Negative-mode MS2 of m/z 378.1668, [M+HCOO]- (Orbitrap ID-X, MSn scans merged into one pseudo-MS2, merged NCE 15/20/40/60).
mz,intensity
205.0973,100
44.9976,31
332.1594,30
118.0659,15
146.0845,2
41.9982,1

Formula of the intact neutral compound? C17H23N3O4
Elucidated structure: COC(=O)N1CCc2ccc(NC(=O)NC3CCOCC3)cc2C1
